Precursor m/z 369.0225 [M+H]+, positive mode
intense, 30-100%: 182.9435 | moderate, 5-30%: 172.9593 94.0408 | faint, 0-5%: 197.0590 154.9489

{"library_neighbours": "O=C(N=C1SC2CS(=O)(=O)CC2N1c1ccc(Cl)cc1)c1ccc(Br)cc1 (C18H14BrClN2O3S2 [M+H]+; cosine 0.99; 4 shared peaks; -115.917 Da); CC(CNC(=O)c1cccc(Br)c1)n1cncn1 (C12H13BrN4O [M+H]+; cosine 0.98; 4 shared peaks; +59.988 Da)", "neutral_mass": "368.0160", "formula": "C18H13BrN2O2", "precursor_ion": "C18H14BrN2O2+", "smiles": "O=C(c1ccc(Br)cc1)N1CCc2cc(-c3ccno3)ccc21", "name": "1-(4-BROMOBENZOYL)-5-(1,2-OXAZOL-5-YL)-2,3-DIHYDRO-1H-INDOLE", "instrument": "Orbitrap ID-X", "collision_energy": "NCE 60%"}
